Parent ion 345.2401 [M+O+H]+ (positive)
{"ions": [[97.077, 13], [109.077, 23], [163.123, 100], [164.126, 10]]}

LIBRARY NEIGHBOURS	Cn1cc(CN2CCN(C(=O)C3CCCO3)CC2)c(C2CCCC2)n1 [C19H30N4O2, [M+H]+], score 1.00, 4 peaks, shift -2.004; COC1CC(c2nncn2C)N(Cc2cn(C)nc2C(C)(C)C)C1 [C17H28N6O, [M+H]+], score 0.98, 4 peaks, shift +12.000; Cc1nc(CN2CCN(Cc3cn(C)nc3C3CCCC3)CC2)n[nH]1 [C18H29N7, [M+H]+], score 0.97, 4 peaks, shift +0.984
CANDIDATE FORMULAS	C18H28N6 (+1.1 ppm), C17H32N2O4 (+5.2 ppm), C22H32O2 (-7.1 ppm); 11 CHNOPSFCl formulas within 10 ppm
FORMULA	C18H28N6
FRAGMENTS	163.123 C10H15N2+, 109.077 C6H9N2+, 97.077 C5H9N2+
SMILES	CN(Cc1ccnc(N)c1)CC1CCCN(C)C1c1cncn1C
NAME	4-{[methyl({[(2R,3S)-1-methyl-2-(1-methyl-1H-imidazol-5-yl)piperidin-3-yl]methyl})amino]methyl}pyridin-2-amine
INSTRUMENT	Bruker timsTOF Pro 2
COLLISION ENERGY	stepped 20/40/60 eV
CCS	186.7
